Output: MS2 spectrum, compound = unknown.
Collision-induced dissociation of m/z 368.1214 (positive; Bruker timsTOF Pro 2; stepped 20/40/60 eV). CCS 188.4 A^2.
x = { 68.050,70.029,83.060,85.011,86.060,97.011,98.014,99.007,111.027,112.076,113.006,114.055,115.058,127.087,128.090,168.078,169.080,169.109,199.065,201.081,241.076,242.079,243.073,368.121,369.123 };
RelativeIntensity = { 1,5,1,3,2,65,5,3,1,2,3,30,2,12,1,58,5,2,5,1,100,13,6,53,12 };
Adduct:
[M+H]+
Precursor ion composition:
C15H22N5O2S2+
For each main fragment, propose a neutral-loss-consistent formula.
241.076 C9H13N4O2S+, 199.065 C7H11N4OS+, 97.011 C5H5S+, 70.029 C3H4NO+
What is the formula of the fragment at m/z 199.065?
C7H11N4OS+
Which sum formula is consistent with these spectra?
C15H21N5O2S2
SMILES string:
CN(Cc1ccsc1)C(=O)CSc1nnc(N2CCOCC2)n1C
